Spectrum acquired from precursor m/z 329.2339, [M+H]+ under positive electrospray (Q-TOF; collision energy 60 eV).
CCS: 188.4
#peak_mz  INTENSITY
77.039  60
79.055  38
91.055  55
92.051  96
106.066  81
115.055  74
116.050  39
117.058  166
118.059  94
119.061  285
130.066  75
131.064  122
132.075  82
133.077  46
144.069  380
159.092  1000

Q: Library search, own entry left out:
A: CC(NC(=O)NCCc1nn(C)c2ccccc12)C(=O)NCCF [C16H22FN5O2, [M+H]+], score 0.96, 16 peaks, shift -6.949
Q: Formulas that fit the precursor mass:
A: C11H30ClFN8 (+0.1 ppm), C19H28N4O (+1.0 ppm), C19H36S2 (+2.4 ppm), C14H28F4N4 (+4.9 ppm); 15 CHNOPSFCl formulas within 10 ppm
Q: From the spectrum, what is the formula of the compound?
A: C19H28N4O
Q: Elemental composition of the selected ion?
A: C19H29N4O+
Q: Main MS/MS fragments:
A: 159.092 C10H11N2+, 144.069 C9H8N2+, 130.066 C9H8N+, 119.061 C7H7N2+, 106.066 C7H8N+, 92.051 C6H6N+, 91.055 C7H7+, 77.039 C6H5+
Q: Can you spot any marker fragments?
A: 77.039 = phenyl
Q: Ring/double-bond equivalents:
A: 8
Q: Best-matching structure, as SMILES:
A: CCC1CCC(NC(=O)NCCc2nn(C)c3ccccc23)CC1
